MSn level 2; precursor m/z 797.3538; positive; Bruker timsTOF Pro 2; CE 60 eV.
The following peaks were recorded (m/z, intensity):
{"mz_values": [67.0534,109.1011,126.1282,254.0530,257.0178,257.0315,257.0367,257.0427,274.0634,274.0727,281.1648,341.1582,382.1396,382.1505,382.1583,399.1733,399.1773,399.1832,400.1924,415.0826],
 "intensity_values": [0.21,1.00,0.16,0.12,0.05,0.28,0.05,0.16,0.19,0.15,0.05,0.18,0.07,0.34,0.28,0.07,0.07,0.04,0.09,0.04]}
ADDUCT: [2M+H]+
NEUTRAL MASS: 398.1730
PRECURSOR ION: C38H45F8N8O2+
FRAGMENTS: 254.0530 C11H7F3N3O+, 126.1282 C8H16N+, 109.1011 C8H13+, 67.0534 C5H7+
FORMULA: C19H22F4N4O
RDBE: 9
GROUPS: amide, primary amine, benzene ring, pyrazole, trifluoromethyl, aryl fluoride
SMILES: C(=O)(NC1CCC(C)(CN)CC1)c1cnn(-c2ccccc2F)c1C(F)(F)F
